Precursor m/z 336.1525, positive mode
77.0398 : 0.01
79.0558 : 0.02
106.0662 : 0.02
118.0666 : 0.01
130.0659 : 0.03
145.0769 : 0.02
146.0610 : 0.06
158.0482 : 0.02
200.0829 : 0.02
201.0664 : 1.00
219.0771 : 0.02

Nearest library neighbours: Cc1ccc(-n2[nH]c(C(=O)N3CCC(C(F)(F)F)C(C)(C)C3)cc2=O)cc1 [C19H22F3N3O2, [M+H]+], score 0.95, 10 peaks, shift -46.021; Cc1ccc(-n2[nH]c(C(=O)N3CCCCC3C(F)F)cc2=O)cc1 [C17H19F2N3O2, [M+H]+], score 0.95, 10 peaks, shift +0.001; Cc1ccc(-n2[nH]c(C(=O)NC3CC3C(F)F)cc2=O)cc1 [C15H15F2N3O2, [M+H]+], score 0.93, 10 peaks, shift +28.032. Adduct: [M+H]+. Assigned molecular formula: C17H19F2N3O2. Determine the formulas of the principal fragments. 201.0664 C11H9N2O2+; 130.0659 C6H9FNO+. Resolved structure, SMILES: Cc1ccc(-n2[nH]c(C(=O)NC3(C(F)F)CCCC3)cc2=O)cc1. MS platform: Bruker timsTOF Pro 2. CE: 40 eV. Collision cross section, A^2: 184.0.
